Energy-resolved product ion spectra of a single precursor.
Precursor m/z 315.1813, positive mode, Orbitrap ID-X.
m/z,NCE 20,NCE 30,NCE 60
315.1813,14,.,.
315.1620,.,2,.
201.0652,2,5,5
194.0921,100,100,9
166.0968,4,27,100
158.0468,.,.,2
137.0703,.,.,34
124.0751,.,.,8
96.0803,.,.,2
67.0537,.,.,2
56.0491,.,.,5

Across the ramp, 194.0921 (C9H12N3O2+) is the base peak at the low end and 166.0968 (C8H12N3O+) at the high end.
adduct: [M+H]+
fragments: 194.0921 C9H12N3O2+, 166.0968 C8H12N3O+, 137.0703 C7H9N2O+
formula: C17H22N4O2
smiles: CCc1nc(N)n(CC(=O)Nc2cccc(C)c2C)c(=O)c1C
